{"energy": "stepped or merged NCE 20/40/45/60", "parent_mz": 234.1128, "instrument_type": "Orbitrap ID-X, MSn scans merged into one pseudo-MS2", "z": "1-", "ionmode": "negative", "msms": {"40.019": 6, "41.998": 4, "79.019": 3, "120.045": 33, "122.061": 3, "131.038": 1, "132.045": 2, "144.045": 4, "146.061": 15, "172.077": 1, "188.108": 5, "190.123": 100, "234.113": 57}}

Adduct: [M-H]-
Precursor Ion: C13H16NO3-
Formula: C13H17NO3
Rdbe: 6
Smiles: CC(C)C1CCc2[nH]c(=O)c(C(=O)O)cc2C1
